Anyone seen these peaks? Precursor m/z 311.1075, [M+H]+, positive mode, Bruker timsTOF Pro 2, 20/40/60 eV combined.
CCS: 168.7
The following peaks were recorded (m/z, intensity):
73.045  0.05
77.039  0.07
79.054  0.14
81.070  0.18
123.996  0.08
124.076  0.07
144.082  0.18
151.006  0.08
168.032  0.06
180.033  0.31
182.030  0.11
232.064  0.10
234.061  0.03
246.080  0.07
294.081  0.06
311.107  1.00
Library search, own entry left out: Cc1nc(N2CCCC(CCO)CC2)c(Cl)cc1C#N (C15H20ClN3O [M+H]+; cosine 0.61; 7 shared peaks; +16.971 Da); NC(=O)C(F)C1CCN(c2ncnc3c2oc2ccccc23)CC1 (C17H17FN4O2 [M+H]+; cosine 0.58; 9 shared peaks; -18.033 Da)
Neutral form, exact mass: 310.0997
Possible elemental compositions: C16H20Cl2N2 (-0.4 ppm), C6H18Cl2F2N8 (+0.9 ppm), C14H16ClFN4O (+1.8 ppm); 54 CHNOPSFCl formulas within 10 ppm
Neutral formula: C14H16ClFN4O
Elucidated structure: Cc1nc(N2CCC(C(F)C(N)=O)CC2)c(Cl)cc1C#N
